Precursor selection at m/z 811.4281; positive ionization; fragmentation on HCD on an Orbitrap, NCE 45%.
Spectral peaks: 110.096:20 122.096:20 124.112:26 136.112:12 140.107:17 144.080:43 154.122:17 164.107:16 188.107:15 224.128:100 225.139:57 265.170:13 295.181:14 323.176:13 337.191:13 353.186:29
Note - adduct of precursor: [M+H]+
Exact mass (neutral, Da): 810.4204
Composition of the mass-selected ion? C46H59N4O9+
Interpreted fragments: 353.186 C21H25N2O3+, 225.139 C15H17N2+, 224.128 C12H18NO3+, 154.122 C9H16NO+, 144.080 C10H10N+, 124.112 C8H14N+, 122.096 C8H12N+, 110.096 C7H12N+
Suggest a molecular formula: C46H58N4O9
Identify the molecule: vinblastine
Assigned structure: CCC1(O)CC2CN(CCc3c([nH]c4ccccc34)C(C(=O)OC)(c3cc4c(cc3OC)N(C)C3C(O)(C(=O)OC)C(OC(C)=O)C5(CC)C=CCN6CCC43C65)C2)C1
In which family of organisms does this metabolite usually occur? Apocynaceae
